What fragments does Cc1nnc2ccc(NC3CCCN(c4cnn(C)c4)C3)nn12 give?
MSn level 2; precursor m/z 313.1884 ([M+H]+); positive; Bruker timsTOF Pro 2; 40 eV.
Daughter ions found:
- DOMINANT: 164.1186 [C9H14N3+]
- INTERMEDIATE: 108.0560 [C5H6N3+] 136.0873 [C7H10N3+]
- MINOR: 95.0609 [C5H7N2+] 110.0719 [C5H8N3+] 122.0716 [C6H8N3+] 123.0796 [C6H9N3+] 150.0777 [C6H8N5+] 150.1027 [C8H12N3+] 162.1029 [C9H12N3+] 163.1098 [C9H13N3+]
CCS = 183.1
